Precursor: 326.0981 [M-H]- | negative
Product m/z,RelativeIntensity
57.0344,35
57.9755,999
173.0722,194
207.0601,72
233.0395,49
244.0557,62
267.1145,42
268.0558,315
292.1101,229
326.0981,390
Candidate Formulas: C10H17N9S2 (+1.7 ppm), C25H13N (+1.8 ppm), C12H20F2NO5P (+2.0 ppm), C9H19ClFN7OS (+2.9 ppm), C17H17N3O2S (+3.8 ppm); 27 CHNOPSFCl formulas within 5 ppm
Formula: C17H17N3O2S
Smiles: CC1=C(C(=O)Nc2ccccc2)C(c2ccc(C)o2)NC(=S)N1
Instrument: Orbitrap ID-X
Collision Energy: NCE 15
